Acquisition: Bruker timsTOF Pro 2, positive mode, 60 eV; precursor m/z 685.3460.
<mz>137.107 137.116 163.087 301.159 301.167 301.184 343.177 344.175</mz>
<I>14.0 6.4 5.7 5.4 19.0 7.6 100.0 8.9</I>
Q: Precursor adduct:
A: [2M+H]+
Q: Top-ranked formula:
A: C18H22N4O3
Q: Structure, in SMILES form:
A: O=C(C)Nc1ccc(NC(=O)c2cnc3n2CCCCC3)cc1OC
